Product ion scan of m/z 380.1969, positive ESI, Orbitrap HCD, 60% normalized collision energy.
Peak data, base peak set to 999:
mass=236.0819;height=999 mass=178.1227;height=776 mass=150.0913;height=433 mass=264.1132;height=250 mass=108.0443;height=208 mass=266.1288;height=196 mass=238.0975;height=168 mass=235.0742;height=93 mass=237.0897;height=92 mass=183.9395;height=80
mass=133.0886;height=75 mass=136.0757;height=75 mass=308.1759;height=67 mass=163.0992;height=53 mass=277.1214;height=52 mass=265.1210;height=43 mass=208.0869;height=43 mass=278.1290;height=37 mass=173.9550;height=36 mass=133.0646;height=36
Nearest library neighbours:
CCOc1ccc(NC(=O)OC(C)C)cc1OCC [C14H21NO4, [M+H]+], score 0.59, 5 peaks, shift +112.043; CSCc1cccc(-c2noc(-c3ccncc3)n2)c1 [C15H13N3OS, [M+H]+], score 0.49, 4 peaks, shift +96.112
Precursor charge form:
[M+H]+
Which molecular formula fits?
C22H25N3O3
Ion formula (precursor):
C22H26N3O3+
How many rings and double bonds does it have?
12
Which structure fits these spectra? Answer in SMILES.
n1c(C(=O)OCC)nc(N(CCC)c2ccc(OCC)cc2)c2ccccc12
